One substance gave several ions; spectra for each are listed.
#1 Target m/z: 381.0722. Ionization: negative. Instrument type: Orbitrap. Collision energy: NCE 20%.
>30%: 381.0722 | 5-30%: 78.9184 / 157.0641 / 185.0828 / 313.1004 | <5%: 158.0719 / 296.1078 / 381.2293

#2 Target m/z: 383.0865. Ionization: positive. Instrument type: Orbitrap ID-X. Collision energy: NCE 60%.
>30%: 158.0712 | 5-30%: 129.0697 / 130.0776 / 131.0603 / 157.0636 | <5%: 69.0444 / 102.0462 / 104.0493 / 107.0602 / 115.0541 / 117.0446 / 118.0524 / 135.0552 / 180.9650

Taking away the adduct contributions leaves 382.0795 from 381.0722 as [M-H]-; 382.0792 from 383.0865 as [M+H]+.
Question: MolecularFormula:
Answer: C19H19BrN4
Question: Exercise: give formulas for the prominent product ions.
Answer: from the [M-H]- precursor, 185.0828 C10H9N4-; 158.0719 C9H8N3-; 157.0641 C9H7N3-; 78.9184 Br-
Question: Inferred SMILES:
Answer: Brc1cccc(C2(CNC(c3cccnc3)c3ncc[nH]3)CC2)c1
